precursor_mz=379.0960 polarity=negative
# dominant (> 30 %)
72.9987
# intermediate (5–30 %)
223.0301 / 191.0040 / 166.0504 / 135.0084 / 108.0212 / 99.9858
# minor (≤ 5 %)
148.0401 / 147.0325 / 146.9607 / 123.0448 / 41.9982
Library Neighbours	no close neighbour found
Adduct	[M-H]-
Formula	C17H20N2O6S
Fragments	166.0504 C8H8NO3-, 147.0325 C8H5NO2-, 135.0084 C7H3O3-, 123.0448 C7H7O2-, 108.0212 C6H4O2-, 99.9858 C3H2NOS-, 72.9987 C2H3NS-, 41.9982 CNO-
Class	Carboxylic acids and derivatives / Amino acids, peptides, and analogues
Name	methicillin
Smiles	COc1cccc(OC)c1C(=O)NC1C(=O)N2C1SC(C)(C)C2C(=O)O
Reported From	Tanacetum argenteum
Instrument	Orbitrap ID-X
Collision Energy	NCE 60
